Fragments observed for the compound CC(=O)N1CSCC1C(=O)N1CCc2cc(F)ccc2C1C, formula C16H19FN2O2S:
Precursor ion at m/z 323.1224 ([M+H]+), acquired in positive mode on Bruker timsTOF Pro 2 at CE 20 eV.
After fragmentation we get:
130.0328; 1.00
158.0279; 0.86
88.0217; 0.48
166.1034; 0.27
281.1127; 0.13
132.0289; 0.07
160.0228; 0.06
CCS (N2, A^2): 170.3
